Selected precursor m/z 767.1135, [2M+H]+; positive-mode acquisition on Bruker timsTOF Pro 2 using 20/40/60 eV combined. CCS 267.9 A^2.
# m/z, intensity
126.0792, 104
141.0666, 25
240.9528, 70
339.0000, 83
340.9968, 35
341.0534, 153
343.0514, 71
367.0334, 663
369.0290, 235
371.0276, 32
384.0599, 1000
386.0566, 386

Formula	C13H16ClF2N3O4S
Name	4-[3-chloro-4-(difluoromethoxy)benzenesulfonyl]-1,4-diazepane-1-carboxamide
Smiles	NC(=O)N1CCCN(S(=O)(=O)c2ccc(OC(F)F)c(Cl)c2)CC1
